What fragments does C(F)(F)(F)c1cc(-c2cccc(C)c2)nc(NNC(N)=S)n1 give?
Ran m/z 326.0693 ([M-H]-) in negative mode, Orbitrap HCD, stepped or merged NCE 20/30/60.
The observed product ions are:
strong (>30%): 57.9752 [CNS-] 72.9861 [CHN2S-] 182.0713 [C11H8N3-] 267.0858 [C12H10F3N4-] 326.0684 [C13H11F3N5S-]
medium (5-30%): 41.0140 160.0118 [C5HF3N3-] 252.0746 [C12H9F3N3-] 277.0701 292.0813 309.0421 [C13H8F3N4S-]
weak (<5%): 68.9951 [CF3-]
